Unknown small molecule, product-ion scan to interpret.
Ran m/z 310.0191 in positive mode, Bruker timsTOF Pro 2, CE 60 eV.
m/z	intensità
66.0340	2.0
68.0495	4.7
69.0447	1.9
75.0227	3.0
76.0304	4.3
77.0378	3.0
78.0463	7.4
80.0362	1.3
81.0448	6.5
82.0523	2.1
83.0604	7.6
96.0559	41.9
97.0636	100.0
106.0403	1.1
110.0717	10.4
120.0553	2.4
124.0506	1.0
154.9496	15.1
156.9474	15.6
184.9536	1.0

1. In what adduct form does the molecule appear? [M+H]+
2. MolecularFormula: C12H12BrN3O2
3. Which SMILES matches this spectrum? Cc1cc(NC(=O)COc2ccc(Br)cc2)[nH]n1
